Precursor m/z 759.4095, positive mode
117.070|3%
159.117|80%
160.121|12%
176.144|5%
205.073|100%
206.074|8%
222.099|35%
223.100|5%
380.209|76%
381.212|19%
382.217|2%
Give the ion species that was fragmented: [2M+H]+. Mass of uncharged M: 379.2008. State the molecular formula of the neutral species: C21H25N5O2. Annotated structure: CC1(C)CCC(NC(=O)CCc2nc3c(cnn3C)c(=O)[nH]2)c2ccccc21. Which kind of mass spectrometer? Bruker timsTOF Pro 2. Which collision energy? 40 eV. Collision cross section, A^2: 275.4.
